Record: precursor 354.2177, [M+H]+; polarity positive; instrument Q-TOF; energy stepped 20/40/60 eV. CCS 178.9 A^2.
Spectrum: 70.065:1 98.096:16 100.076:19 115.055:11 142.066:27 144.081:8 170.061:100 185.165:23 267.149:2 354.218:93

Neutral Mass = 353.2103
Precursor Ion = C21H28N3O2+
Fragments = 185.165 C10H21N2O+; 170.061 C11H8NO+; 142.066 C10H8N+
Diagnostic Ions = 100.076 = methylene-morpholinium
Formula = C21H27N3O2
Rdbe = 10
Groups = amide; tertiary amine; benzene ring; pyridine; piperidine; morpholine
Smiles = O=C(Cc1cnc2ccccc2c1)N1CCCC(CN2CCOCC2)C1
Name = 1-{3-[(morpholin-4-yl)methyl]piperidin-1-yl}-2-(quinolin-3-yl)ethan-1-one
